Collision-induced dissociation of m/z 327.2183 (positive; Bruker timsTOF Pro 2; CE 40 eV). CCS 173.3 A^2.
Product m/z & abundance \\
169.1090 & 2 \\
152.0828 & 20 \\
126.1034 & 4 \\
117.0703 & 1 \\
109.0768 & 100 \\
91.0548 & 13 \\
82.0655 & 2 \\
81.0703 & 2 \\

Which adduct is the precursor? [M+H]+
Candidate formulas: C19H26N4O (+1.1 ppm), C16H27FN4O2 (-2.4 ppm), C14H26F4N4 (+5.1 ppm), C18H30O5 (+5.2 ppm), C14H32FN2O3P (-7.5 ppm); 22 CHNOPSFCl formulas within 10 ppm
Identify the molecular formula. C19H26N4O
Assign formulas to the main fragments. 152.0828 C7H10N3O+, 126.1034 C6H12N3+, 109.0768 C6H9N2+, 91.0548 C7H7+
Which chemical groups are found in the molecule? urea, benzene ring, pyrazole
Can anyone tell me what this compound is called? 1-(1-benzylcyclopentyl)-3-[2-(1-methyl-1H-pyrazol-4-yl)ethyl]urea
Structural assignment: c1cccc(CC2(NC(=O)NCCc3cnn(C)c3)CCCC2)c1
